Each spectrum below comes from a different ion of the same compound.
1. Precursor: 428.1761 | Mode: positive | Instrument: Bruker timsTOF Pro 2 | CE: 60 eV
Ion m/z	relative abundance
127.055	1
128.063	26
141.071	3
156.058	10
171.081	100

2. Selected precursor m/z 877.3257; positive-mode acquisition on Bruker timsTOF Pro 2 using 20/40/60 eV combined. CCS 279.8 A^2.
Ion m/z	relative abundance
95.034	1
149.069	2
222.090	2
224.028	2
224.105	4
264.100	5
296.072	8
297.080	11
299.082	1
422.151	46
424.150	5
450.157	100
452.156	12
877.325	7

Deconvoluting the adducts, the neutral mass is 427.1688 from 428.1761 as [M+H]+, 427.1682 from 877.3257 as [2M+Na]+.
Q: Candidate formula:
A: C21H25N5O3S
Q: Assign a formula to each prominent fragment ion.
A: from the [M+H]+ precursor, 171.081 C12H11O+, 128.063 C10H8+
Q: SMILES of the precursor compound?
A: COc1ccc2cc(CN(C)C(=O)CSc3nnnn3CC3CCCO3)ccc2c1
